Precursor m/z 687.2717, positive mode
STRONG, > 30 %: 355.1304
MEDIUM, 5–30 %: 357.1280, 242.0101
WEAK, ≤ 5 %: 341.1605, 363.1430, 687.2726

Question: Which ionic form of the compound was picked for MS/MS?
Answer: [2M+Na]+
Question: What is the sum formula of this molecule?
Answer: C14H24N2O5S
Question: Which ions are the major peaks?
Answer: 242.0101 C7H9NNaO5S+
Question: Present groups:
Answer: carboxylic acid, amide, sulfonamide, pyrrolidine
Question: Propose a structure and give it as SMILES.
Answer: N1(C(=O)CS(=O)(=O)NC2CCC(C)CC2)CCCC1C(=O)O
Question: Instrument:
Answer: Bruker timsTOF Pro 2
Question: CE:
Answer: 20/40/60 eV combined
Question: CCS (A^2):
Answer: 255.7
